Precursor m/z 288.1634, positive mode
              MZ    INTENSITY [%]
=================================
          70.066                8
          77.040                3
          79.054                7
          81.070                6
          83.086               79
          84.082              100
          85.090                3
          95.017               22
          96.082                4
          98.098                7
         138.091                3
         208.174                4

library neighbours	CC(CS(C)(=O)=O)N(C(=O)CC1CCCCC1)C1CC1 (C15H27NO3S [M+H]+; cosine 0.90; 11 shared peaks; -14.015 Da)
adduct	[M+H]+
formula	C14H25NO3S
fragments	95.017 C2H7O2S+; 84.082 C5H10N+; 83.086 C6H11+
name	2-cyclopentyl-N-cyclopropyl-N-(1-methanesulfonylpropan-2-yl)acetamide
smiles	C(C(C)N(C(=O)CC1CCCC1)C1CC1)S(C)(=O)=O
instrument	Bruker timsTOF Pro 2
collision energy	60 eV
ccs	163.8
